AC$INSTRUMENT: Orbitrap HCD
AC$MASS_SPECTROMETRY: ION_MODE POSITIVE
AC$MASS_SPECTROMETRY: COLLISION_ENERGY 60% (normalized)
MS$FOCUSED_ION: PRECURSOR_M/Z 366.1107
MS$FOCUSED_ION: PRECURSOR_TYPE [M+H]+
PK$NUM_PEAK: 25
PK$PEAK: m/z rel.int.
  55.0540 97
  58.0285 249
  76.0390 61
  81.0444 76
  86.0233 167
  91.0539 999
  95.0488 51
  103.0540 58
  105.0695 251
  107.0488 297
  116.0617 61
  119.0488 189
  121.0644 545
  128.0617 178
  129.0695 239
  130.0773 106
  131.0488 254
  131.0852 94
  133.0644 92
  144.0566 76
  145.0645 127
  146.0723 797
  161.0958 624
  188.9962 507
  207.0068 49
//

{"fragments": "188.9962 C5H5N2O4S+, 161.0958 C11H13O+, 131.0488 C9H7O+, 129.0695 C10H9+, 121.0644 C8H9O+, 107.0488 C7H7O+, 105.0695 C8H9+, 91.0539 C7H7+", "formula": "C16H19N3O5S", "groups": "carboxylic acid; methoxy; sulfonamide; benzene ring; pyrrolidine; pyrazole", "smiles": "COc1cccc(C2CCCN2S(=O)(=O)c2cnn(CC(=O)O)c2)c1"}
